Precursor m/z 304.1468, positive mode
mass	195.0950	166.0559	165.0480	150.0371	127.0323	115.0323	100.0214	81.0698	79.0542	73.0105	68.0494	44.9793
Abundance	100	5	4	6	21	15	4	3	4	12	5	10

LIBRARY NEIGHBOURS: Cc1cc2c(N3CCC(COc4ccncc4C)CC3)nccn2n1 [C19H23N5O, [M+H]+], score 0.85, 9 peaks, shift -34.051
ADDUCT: [M+H]+
CANDIDATE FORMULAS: C14H23FNO3P (-1.4 ppm), C9H18FN9S (+1.8 ppm), C16H21N3OS (-3.3 ppm), C10H20F3N3O4 (-3.5 ppm), C8H23ClFN7S (-4.3 ppm); 14 CHNOPSFCl formulas within 5 ppm
FORMULA: C16H21N3OS
FRAGMENTS: 195.0950 C10H15N2S+, 166.0559 C8H10N2S+, 150.0371 C8H8NS+, 127.0323 C5H7N2S+, 115.0323 C4H7N2S+, 100.0214 C4H6NS+, 79.0542 C6H7+, 68.0494 C4H6N+
RDBE: 8
SMILES: Cc1cccnc1OCC1CCN(c2ncc(C)s2)CC1
INSTRUMENT: Orbitrap ID-X, MSn scans merged into one pseudo-MS2
COLLISION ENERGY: stepped or merged NCE 15/20/30/40/60
